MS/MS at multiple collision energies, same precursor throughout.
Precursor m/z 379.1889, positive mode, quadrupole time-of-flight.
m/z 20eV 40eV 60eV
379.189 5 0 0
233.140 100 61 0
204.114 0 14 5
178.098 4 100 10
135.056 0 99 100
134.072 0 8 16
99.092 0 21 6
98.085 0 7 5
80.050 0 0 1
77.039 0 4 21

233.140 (C12H17N4O+) dominates at low energy and 135.056 (C7H7N2O+) at high energy.
{"adduct": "[M+H]+", "fragments": "233.140 C12H17N4O+; 204.114 C11H14N3O+; 178.098 C9H12N3O+; 135.056 C7H7N2O+; 134.072 C7H8N3+; 99.092 C5H11N2+; 77.039 C6H5+", "formula": "C20H22N6O2", "name": "1-(5-cyclopropyl-1H-pyrazole-3-carbonyl)-4-[(3-phenyl-1,2,4-oxadiazol-5-yl)methyl]piperazine", "smiles": "O=C(c1cc(C2CC2)[nH]n1)N1CCN(Cc2nc(-c3ccccc3)no2)CC1"}
